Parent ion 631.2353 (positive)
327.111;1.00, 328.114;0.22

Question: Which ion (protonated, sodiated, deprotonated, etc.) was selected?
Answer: [2M+Na]+
Question: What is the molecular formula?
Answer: C16H17FN2O3
Question: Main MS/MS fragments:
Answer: 327.111 C16H17FN2NaO3+
Question: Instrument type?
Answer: Bruker timsTOF Pro 2
Question: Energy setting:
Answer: 20 eV
Question: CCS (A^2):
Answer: 238.2
